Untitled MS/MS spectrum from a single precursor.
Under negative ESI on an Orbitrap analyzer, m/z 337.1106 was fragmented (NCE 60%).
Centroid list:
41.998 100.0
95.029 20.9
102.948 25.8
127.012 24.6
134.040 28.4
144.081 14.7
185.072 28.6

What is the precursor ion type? [M-H]-
Telltale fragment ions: 41.998 = cyanate
MolecularFormula: C18H15FN4O2
Canonical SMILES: Cc1ccc(N2C(=O)C3N=NN(c4ccc(F)cc4)C3C2=O)cc1C
Library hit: 5-(3,4-DIMETHYLPHENYL)-1-(4-FLUOROPHENYL)-1H,3AH,4H,5H,6H,6AH-PYRROLO[3,4-D][1,2,3]TRIAZOLE-4,6-DIONE
